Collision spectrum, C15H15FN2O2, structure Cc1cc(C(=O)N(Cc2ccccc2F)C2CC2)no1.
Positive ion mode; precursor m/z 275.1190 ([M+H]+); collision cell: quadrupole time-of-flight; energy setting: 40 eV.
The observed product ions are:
abundant, 30-100% at m/z 109.0453 [C7H6F+].
less abundant, 5-30% at m/z 83.0292.
low abundance, 0-5% at m/z 110.0242 [C5H4NO2+]; 148.0560 [C9H7FN+]; 149.0768 [C10H10F+].
Ion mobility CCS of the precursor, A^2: 158.1
